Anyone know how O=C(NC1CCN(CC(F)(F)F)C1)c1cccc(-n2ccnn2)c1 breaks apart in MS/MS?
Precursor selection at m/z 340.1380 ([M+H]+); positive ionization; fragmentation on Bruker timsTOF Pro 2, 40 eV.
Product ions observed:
- large (> 30 %): 116.050 144.045 [C9H6NO+]
- medium (5–30 %): 75.024 89.039 152.069 [C6H9F3N+]
- small (≤ 5 %): 110.022 [C3H3F3N+]
